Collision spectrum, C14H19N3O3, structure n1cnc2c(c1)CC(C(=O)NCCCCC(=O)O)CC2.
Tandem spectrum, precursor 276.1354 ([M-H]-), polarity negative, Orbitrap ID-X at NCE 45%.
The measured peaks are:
# tall
116.071 [C5H10NO2-], 131.061 [C8H7N2-], 133.077 [C8H9N2-]
# medium
41.998 [CNO-], 117.045 [C7H5N2-], 159.055 [C9H7N2O-], 176.082 [C9H10N3O-], 232.145 [C13H18N3O-]
